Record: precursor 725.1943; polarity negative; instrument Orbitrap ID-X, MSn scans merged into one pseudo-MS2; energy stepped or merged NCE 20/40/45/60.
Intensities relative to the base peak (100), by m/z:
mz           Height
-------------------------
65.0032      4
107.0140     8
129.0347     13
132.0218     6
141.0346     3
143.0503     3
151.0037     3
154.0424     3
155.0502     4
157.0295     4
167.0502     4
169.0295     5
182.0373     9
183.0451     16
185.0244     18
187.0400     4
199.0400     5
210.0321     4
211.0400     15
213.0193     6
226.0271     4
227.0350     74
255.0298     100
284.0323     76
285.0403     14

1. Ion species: [M-H]-
2. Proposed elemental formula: C32H38O19
3. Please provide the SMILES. C1(OC2OCC(O)C(O)C2O)C(Oc2c(-c3ccc(O)cc3)oc3cc(O)cc(O)c3c2=O)OC(COC2OC(C)C(O)C(O)C2O)C(O)C1O
4. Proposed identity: Camelliaside B
